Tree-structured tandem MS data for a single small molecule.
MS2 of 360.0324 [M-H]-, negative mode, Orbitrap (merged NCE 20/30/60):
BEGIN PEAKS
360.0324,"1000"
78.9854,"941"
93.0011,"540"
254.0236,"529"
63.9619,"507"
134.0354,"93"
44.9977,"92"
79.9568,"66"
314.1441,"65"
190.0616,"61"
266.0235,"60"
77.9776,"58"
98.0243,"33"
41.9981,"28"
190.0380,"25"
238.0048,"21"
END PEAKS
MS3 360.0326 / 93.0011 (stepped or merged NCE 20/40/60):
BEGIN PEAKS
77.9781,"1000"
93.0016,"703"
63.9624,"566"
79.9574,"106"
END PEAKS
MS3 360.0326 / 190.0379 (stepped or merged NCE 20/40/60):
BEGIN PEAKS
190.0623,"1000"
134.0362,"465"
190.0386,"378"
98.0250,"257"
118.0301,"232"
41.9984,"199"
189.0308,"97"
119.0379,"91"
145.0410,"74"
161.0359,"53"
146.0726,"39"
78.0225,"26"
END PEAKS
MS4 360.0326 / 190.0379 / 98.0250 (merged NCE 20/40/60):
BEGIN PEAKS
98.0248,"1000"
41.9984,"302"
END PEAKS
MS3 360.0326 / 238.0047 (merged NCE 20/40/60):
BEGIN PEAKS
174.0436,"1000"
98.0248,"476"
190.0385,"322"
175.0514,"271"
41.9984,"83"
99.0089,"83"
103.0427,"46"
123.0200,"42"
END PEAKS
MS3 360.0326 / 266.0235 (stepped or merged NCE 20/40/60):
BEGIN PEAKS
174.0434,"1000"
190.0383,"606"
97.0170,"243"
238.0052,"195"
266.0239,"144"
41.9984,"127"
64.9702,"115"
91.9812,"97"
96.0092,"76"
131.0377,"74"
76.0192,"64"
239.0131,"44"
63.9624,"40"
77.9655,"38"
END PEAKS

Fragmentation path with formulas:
C12H14N3O6S2-, minus C10H9N3O4S gives C2H5O2S-
C12H14N3O6S2-, minus C3H8NO2S gives C9H6N2O4S-
C12H14N3O6S2-, minus C2H6O2S gives C10H8N3O4S-
{"formula": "C12H15N3O6S2", "smiles": "CS(=O)(=O)CCNS(=O)(=O)c1ccc(N2C(=O)CCC2=O)nc1"}
